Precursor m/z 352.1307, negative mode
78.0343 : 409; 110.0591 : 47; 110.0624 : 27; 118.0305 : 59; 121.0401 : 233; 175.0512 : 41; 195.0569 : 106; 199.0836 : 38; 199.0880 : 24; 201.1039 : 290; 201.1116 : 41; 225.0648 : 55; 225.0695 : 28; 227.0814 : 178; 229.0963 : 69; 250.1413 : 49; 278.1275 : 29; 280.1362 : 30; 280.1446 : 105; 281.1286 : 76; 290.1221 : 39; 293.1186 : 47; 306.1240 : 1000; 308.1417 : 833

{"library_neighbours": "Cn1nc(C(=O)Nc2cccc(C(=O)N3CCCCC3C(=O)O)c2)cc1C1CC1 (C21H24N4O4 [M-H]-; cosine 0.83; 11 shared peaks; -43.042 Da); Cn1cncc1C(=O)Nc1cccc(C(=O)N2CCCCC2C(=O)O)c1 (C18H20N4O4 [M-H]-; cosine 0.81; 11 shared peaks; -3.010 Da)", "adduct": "[M-H]-", "formula": "C19H19N3O4", "fragments": "308.1417 C18H18N3O2-; 306.1240 C18H16N3O2-; 280.1446 C17H18N3O-; 227.0814 C13H11N2O2-; 201.1039 C12H13N2O-; 195.0569 C12H7N2O-; 121.0401 C6H5N2O-; 78.0343 C5H4N-", "smiles": "O=C(Nc1cccc(C(=O)N2CCCCC2C(=O)O)c1)c1cccnc1", "instrument": "Bruker timsTOF Pro 2", "collision_energy": "40 eV", "ccs": "193.1"}
